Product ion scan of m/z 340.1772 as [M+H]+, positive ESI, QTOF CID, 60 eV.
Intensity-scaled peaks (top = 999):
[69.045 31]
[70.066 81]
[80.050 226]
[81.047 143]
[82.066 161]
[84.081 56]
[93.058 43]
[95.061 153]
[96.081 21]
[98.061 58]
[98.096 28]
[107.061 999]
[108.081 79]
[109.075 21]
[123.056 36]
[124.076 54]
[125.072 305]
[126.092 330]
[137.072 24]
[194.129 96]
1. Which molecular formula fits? C18H21N5O2
2. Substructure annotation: tertiary amine; benzene ring; morpholine; pyrazole
3. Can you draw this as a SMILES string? CC(c1nc(-c2ccccc2)no1)N1CCOC(Cn2cccn2)C1
